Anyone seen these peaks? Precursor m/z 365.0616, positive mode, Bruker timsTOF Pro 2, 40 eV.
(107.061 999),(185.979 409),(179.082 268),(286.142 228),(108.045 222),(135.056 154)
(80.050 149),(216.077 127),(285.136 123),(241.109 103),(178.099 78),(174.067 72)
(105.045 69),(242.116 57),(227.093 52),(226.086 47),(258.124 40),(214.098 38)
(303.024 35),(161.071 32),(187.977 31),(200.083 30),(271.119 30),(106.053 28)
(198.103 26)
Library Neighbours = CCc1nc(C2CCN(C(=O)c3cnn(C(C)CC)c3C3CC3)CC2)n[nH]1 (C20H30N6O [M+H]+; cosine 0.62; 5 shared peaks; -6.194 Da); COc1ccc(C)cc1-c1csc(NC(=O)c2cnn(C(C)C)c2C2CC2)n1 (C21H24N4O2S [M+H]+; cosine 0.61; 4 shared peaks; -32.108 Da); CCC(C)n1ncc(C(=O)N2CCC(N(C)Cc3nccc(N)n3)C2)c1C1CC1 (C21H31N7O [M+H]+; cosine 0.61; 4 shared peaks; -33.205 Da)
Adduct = [M+H]+
Formula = C15H17BrN4O2
Fragments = 286.142 C15H18N4O2+; 285.136 C15H17N4O2+; 185.979 C6H7BrN2+; 179.082 C9H11N2O2+; 135.056 C7H7N2O+; 108.045 C6H6NO+; 107.061 C6H7N2+; 80.050 C5H6N+
Neutral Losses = Br (a bromine radical) to 286.142, BrH (hydrogen bromide) to 285.136
Smiles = CC1Cc2c(C(=O)NCc3ccncc3Br)n[nH]c2C(C)O1
